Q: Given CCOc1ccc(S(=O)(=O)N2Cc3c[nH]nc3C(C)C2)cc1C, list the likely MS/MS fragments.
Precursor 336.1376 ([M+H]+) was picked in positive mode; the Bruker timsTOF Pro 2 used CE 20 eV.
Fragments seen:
strong (>30%): 199.043 [C9H11O3S+] 336.139 [C16H22N3O3S+]
medium (5-30%): 135.081 [C9H11O+]
weak (<5%): 109.077 [C6H9N2+] 136.088 [C7H10N3+] 151.076 163.088
